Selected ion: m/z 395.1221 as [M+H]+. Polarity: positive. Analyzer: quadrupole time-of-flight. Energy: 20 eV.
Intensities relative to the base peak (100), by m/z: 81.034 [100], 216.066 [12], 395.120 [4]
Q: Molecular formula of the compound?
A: C19H17F3N2O4
Q: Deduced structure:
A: O=C(c1ccc(CN2C(=O)CCC2=O)cc1)N(Cc1ccco1)CC(F)(F)F
